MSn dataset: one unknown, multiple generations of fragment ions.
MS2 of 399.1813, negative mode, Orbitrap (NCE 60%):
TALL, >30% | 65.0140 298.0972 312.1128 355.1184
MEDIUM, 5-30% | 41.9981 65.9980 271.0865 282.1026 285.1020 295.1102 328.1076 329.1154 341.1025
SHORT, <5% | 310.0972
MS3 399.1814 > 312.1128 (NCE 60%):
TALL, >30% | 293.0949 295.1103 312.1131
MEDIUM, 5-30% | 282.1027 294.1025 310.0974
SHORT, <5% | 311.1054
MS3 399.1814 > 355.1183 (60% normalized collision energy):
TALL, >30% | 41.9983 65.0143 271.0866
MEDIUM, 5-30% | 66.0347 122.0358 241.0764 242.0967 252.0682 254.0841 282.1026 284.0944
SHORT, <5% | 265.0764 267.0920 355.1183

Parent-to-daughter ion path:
C24H23N4O2- -(C4H9NO)-> C20H14N3O-
C24H23N4O2- -(C3H8)-> C21H15N4O2-
ADDUCT: [M-H]-
FORMULA: C24H24N4O2
NAME: SHIN1
SMILES: Cc1[nH]nc2c1C(c1cc(CO)cc(-c3ccccc3)c1)(C(C)C)C(C#N)=C(N)O2
